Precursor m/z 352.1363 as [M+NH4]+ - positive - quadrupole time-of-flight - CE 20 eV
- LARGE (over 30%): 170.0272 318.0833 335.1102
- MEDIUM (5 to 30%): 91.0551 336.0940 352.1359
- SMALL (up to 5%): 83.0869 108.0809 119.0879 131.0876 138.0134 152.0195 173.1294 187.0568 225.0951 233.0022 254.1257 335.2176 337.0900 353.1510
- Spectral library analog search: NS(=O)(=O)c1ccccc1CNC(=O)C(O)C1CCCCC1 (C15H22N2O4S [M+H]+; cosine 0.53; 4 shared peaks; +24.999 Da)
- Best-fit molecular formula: C13H22N2O4S2
- Any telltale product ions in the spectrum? 91.0551 = benzyl/tropylium
- Which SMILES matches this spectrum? CC(C)(C)CCS(=O)(=O)NCc1cccc(S(N)(=O)=O)c1
- Compound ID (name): 3-[(3,3-dimethylbutanesulfonamido)methyl]benzene-1-sulfonamide
